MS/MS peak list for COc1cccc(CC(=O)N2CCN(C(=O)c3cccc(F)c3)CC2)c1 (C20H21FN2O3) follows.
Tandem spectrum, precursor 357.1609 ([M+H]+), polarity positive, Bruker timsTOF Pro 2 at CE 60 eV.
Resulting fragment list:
#m/z  INTENSITY
74.015  57
75.022  81
77.039  156
91.054  484
95.029  558
106.041  187
121.065  572
123.025  999
195.060  43
CCS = 185.6
